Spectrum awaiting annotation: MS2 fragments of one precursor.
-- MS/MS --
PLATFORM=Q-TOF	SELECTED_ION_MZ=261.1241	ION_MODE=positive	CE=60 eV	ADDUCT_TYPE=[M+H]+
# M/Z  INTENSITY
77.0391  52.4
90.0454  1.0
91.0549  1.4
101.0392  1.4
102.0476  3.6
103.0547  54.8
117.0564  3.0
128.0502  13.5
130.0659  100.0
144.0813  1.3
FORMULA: C14H16N2O3
SMILES: c1cccc2ccn(CC(=O)NC(C)CC(=O)O)c12
